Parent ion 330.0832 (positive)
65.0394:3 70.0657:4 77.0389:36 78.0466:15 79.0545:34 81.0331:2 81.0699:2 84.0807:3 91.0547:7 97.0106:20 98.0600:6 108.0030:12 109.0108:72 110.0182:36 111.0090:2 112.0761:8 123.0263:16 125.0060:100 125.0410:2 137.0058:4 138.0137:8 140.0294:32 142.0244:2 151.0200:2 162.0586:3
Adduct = [M+H]+
Formula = C14H19NO4S2
Precursor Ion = C14H20NO4S2+
Diagnostic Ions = 77.0389 = phenyl
Name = N-(1,1-dioxo-1lambda6-thiolan-3-yl)-N-methyl-2-[4-(methylsulfanyl)phenoxy]acetamide
Smiles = CSc1ccc(OCC(=O)N(C)C2CCS(=O)(=O)C2)cc1
Instrument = Bruker timsTOF Pro 2
Collision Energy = 60 eV
Ccs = 181.5
